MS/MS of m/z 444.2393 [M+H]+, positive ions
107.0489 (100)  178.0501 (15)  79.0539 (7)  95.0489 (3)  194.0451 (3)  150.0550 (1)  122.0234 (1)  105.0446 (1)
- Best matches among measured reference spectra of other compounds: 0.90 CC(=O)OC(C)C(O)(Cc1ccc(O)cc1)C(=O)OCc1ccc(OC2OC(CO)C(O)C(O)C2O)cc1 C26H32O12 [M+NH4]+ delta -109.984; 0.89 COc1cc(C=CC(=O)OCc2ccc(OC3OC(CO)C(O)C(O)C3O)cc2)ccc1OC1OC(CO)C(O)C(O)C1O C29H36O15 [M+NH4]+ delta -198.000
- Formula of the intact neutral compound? C25H33NO6
- Can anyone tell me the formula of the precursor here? C25H34NO6+
- For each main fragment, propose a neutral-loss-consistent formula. 178.0501 C9H8NO3+; 107.0489 C7H7O+; 95.0489 C6H7O+; 79.0539 C6H7+
- Instrument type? Orbitrap ID-X
- Collision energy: NCE 60%
